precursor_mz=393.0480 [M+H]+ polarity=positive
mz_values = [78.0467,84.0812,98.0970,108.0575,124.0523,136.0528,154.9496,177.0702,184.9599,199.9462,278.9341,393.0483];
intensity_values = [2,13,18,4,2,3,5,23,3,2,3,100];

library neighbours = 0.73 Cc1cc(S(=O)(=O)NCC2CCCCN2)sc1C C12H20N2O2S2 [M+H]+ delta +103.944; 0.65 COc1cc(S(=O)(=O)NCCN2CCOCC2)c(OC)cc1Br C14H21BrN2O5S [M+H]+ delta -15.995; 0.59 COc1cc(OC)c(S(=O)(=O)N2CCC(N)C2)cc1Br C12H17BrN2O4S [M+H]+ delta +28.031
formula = C14H21BrN2O4S
fragments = 154.9496 C6H4Br+; 136.0528 C8H8O2+; 108.0575 C7H8O+; 98.0970 C6H12N+; 84.0812 C5H10N+
smiles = COc1cc(OC)c(S(=O)(=O)NCC2CCCCN2)cc1Br
instrument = Bruker timsTOF Pro 2
collision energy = 20/40/60 eV combined
ccs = 257.1
